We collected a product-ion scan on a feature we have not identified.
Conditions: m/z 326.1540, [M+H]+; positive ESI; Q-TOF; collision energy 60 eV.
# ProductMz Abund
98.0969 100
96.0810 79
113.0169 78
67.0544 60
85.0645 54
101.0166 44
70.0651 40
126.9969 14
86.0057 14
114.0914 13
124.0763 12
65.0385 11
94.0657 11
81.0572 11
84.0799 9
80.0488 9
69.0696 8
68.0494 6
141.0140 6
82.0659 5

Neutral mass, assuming [M+H]+: 326.1540 - 1.0073 = 325.1467 Da.
We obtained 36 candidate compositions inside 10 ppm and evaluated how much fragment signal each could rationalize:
C15H23N3O3S +2.2 ppm, 99%
C11H22F2N5O2P -3.7 ppm, 100%
C9H24N7O2PS +5.4 ppm, 100%
Candidates C15H23N3O3S and C11H22F2N5O2P explain the spectrum equally; C15H23N3O3S is correct (+2.2 ppm, RDBE 6).
Breaking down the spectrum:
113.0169 C4H5N2S+, loss of C11H19NO3
98.0969 C6H12N+, loss of C9H12N2O3S
96.0810 C6H10N+, loss of C9H14N2O3S
85.0645 C5H9O+, loss of C10H15N3O2S
67.0544 C5H7+, loss of C10H17N3O3S
Bond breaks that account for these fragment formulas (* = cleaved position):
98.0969 *CN1CCC(*)CC1
96.0810 *CN1CCC(*)CC1
85.0645 *CC1CCCO1
The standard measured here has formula C15H23N3O3S and structure O=C(CN1CCC(OCC2CCCO2)CC1)Nc1nccs1.
